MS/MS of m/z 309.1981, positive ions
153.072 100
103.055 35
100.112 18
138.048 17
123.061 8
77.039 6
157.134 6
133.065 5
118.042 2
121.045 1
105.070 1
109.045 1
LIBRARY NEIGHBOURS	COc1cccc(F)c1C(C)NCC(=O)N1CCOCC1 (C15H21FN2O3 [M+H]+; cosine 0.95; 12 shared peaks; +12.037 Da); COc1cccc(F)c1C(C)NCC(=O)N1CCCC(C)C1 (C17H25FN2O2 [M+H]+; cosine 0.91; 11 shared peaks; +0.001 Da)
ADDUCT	[M+H]+
NEUTRAL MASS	308.1900
FORMULA	C17H25FN2O2
FRAGMENTS	157.134 C8H17N2O+, 153.072 C9H10FO+, 138.048 C8H7FO+, 133.065 C9H9O+, 123.061 C8H8F+, 103.055 C8H7+, 100.112 C6H14N+
SMILES	COc1cccc(F)c1C(C)NCC(=O)N1CCC(C)CC1
INSTRUMENT	Bruker timsTOF Pro 2
COLLISION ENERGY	40 eV
CCS	175.6
